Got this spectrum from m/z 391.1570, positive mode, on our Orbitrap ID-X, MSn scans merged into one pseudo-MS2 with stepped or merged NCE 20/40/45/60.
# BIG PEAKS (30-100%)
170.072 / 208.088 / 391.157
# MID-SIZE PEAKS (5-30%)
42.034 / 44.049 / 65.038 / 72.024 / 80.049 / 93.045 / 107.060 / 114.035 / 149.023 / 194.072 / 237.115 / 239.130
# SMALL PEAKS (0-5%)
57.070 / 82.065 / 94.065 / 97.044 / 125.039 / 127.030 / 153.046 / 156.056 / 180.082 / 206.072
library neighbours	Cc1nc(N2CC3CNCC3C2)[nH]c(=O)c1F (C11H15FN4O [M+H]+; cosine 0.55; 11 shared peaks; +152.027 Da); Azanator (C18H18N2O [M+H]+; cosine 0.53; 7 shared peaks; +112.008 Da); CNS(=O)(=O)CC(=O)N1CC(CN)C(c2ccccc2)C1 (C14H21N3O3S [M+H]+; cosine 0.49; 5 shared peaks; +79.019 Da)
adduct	[M+H]+
neutral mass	390.1503
formula	C19H20F2N4O3
fragments	239.130 C11H16FN4O+; 237.115 C11H14FN4O+; 208.088 C10H11FN3O+; 194.072 C9H9FN3O+; 170.072 C7H9FN3O+; 93.045 C5H5N2+; 80.049 C5H6N+; 65.038 C5H5+
groups	amide, benzene ring, pyrrolidine, pyrimidine, aryl fluoride
smiles	Cc1nc(N2CC3CN(C(=O)COc4ccccc4F)CC3C2)[nH]c(=O)c1F
